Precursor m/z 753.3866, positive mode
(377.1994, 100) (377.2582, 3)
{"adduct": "[2M+H]+", "formula": "C22H24N4O2", "rdbe": "13", "instrument": "Bruker timsTOF Pro 2", "collision_energy": "20 eV", "ccs": "266.3"}
